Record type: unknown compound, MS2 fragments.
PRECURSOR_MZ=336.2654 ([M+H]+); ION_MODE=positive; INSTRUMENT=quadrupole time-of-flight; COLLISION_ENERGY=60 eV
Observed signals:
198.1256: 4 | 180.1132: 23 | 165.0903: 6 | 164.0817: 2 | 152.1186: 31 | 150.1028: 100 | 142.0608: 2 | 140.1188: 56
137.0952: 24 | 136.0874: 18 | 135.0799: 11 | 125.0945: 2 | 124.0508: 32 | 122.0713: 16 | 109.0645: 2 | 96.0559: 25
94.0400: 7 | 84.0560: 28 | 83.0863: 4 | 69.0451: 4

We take [M+H]+, so the intact neutral weighs 336.2654 - 1.0073 = 335.2581 Da.
Searched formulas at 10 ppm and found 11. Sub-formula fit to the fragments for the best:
C17H38NO3P -2.4 ppm, 88%
C19H33N3O2 +2.5 ppm, 100%
C18H38ClNO2 -2.9 ppm, 50%
C17H32F3N3 +9.8 ppm, 40%
Best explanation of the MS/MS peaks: C19H33N3O2 (+2.5 ppm, RDBE 5).
Top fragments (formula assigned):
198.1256 C9H16N3O2+, loss of C10H18
180.1132 C9H14N3O+, loss of C10H20O
152.1186 C8H14N3+, loss of C11H20O2
150.1028 C8H12N3+, loss of C11H22O2
140.1188 C7H14N3+, loss of C12H20O2
136.0874 C7H10N3+, loss of C12H24O2
83.0863 C6H11+, loss of C13H23N3O2
Substructures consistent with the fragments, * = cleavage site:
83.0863 *C1CCCCC1
Which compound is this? 2-(cyclohexyloxy)-N-(1,3-di-tert-butyl-1H-pyrazol-5-yl)acetamide, C19H33N3O2, SMILES CC(C)(C)c1cc(NC(=O)COC2CCCCC2)n(C(C)(C)C)n1.
